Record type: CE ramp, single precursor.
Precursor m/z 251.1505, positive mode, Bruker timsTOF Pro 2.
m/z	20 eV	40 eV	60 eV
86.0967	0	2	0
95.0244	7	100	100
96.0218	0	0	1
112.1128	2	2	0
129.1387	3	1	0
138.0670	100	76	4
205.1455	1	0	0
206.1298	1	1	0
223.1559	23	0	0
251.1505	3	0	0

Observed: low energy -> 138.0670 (C6H8N3O+) base peak; high energy -> 95.0244 (C4H3N2O+) base peak.
The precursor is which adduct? [M+H]+. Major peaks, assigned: 223.1559 C11H19N4O+; 138.0670 C6H8N3O+; 95.0244 C4H3N2O+. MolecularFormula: C12H18N4O2. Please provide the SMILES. CC(C)CC1C(=O)NCCN1C(=O)c1cn[nH]c1. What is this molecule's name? 3-(2-methylpropyl)-4-(1H-pyrazole-4-carbonyl)piperazin-2-one.
